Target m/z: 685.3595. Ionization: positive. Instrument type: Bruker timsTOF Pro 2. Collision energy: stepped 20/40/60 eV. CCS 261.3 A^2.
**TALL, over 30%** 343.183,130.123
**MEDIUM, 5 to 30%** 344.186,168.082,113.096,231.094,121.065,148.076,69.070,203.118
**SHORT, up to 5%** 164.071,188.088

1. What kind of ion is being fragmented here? [2M+H]+
2. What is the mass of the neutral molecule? 342.1755
3. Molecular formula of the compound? C17H24F2N2O3
4. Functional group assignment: urea; benzene ring
5. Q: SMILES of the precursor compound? CC1CC(NC(=O)NCCc2ccccc2OC(F)F)CC(C)O1
